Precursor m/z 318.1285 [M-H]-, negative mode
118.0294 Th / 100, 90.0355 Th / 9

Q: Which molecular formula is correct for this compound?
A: C16H21N3O2S
Q: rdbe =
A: 8
Q: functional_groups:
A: phenol, alcohol, benzene ring
Q: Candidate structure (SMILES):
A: CC1(C)CC(O)CCN(c2nnc(-c3ccc(O)cc3)s2)C1
Q: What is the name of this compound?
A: 1-[5-(4-hydroxyphenyl)-1,3,4-thiadiazol-2-yl]-6,6-dimethylazepan-4-ol
Q: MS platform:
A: Bruker timsTOF Pro 2
Q: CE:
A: 60 eV
Q: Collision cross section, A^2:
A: 185.6
